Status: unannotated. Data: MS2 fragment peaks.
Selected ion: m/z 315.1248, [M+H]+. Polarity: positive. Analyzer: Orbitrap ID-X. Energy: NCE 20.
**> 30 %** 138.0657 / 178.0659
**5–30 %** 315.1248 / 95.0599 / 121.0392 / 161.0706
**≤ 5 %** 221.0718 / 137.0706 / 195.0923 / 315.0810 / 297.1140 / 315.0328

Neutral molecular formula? C16H15FN4O2. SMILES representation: O=C(Nc1ccccn1)NC1CC(=O)N(c2ccc(F)cc2)C1.
